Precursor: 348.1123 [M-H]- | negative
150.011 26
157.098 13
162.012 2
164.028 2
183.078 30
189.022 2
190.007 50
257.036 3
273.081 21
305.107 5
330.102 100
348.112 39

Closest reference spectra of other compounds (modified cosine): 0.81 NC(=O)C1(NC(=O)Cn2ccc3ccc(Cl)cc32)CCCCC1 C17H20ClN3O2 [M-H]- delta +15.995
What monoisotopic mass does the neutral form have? 349.1193
Formula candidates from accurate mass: C17H20ClN3O3 (+0.7 ppm), C12H23ClF3N3OS (-1.9 ppm), C12H20ClF4N3O2 (+4.5 ppm); 80 CHNOPSFCl formulas within 10 ppm
Formula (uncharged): C17H20ClN3O3
Label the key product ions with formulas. 330.102 C17H17ClN3O2-, 190.007 C10H5ClNO-, 183.078 C8H11N2O3-
Which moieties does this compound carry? amide; methoxy; benzene ring; indole; pyrrolidine; aryl chloride
What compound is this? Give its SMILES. c1cc(Cl)cc2c1ccn2CC(=O)N1CCCC1(COC)C(N)=O
Which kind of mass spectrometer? Bruker timsTOF Pro 2
Energy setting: 20/40/60 eV combined
Collision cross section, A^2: 180.7
